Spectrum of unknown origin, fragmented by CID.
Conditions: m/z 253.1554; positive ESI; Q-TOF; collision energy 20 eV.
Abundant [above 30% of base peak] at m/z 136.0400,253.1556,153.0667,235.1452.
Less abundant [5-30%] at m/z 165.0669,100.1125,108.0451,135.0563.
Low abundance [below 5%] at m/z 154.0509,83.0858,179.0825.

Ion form [M+H]+; neutral M computed as 253.1554 - 1.0073 = 252.1481.
Within 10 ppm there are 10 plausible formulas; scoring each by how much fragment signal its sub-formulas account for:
C13H20N2O3 +2.9 ppm, 100%
C11H22F2N2S +3.8 ppm, 6%
C8H21ClN6O +6.3 ppm, 92%
C11H17FN6 -6.9 ppm, 5%
C7H21N6O2P +7.0 ppm, 26%
We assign C13H20N2O3, which fits the MS/MS peaks best (+2.9 ppm; RDBE = 5).
Which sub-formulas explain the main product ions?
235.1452 C13H19N2O2+, loss of water (H2O)
165.0669 C8H9N2O2+, loss of C5H12O
153.0667 C7H9N2O2+, loss of C6H12O
136.0400 C7H6NO2+, loss of C6H15NO
135.0563 C7H7N2O+, loss of C6H14O2
108.0451 C6H6NO+, loss of C7H15NO2
100.1125 C6H14N+, loss of C7H7NO3
Correct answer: CC(C)(C)C(CO)NC(=O)c1ncoc1C1CC1 with formula C13H20N2O3
